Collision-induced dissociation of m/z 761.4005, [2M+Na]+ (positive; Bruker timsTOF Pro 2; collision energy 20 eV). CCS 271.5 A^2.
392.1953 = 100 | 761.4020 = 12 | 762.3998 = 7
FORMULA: C21H27N3O3
FRAGMENTS: 392.1953 C21H27N3NaO3+
RDBE: 10
